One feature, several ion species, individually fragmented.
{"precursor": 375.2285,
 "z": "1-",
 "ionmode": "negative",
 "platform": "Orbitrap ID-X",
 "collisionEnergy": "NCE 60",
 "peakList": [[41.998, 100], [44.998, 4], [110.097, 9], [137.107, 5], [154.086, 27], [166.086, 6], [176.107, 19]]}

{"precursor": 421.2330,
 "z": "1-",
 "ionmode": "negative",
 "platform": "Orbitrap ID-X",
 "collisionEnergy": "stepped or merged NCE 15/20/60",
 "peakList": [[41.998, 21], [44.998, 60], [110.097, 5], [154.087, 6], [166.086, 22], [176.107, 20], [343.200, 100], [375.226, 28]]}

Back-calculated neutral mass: 376.2358 from 375.2285 as [M-H]-, 376.2348 from 421.2330 as [M+HCOO]-.
Question: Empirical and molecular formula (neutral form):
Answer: C21H32N2O4
Question: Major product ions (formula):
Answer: from the [M+HCOO]- precursor, 375.226 C21H31N2O4-; 343.200 C20H27N2O3-; 166.086 C9H12NO2-; 44.998 CHO2-; 41.998 CNO-
Question: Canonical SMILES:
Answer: COC(=O)C(CC(C)C)NC(=O)CCNC(=O)c1ccc(C(C)(C)C)cc1
